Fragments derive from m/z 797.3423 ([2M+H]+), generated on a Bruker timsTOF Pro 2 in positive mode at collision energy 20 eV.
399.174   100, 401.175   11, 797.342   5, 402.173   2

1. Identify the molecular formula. C22H26N2O3S
